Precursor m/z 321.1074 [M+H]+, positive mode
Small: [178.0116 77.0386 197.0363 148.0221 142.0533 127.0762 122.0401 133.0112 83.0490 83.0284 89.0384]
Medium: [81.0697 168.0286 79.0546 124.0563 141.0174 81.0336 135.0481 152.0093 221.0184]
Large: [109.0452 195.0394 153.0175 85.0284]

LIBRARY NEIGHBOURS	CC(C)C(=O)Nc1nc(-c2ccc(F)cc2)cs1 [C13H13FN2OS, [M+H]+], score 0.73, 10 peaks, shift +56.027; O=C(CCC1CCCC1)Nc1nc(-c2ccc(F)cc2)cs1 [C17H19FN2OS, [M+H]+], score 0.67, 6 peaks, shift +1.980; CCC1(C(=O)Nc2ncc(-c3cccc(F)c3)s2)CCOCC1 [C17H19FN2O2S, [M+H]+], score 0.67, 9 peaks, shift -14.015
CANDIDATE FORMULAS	C14H11F3N6 (+1.2 ppm), C16H17FN2O2S (+2.0 ppm), C12H23ClF2O3S (-7.3 ppm), C16H14F2N2O3 (+9.0 ppm); 68 CHNOPSFCl formulas within 10 ppm
FORMULA	C16H17FN2O2S
PRECURSOR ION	C16H18FN2O2S+
DIAGNOSTIC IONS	109.0452 = fluorobenzyl; 77.0386 = phenyl
SMILES	O=C(CCC1CCCO1)Nc1nc(-c2cccc(F)c2)cs1
INSTRUMENT	Bruker timsTOF Pro 2
COLLISION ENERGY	60 eV
CCS	172.2
